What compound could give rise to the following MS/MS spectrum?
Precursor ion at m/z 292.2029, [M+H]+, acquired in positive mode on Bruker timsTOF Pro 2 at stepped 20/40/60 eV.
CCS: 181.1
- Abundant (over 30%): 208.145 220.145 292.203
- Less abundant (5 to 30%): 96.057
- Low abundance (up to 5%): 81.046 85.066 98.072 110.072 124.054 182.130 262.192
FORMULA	C16H25N3O2
SMILES	Cc1nn(C2CCOCC2)cc1NC(=O)CCCC1CC1
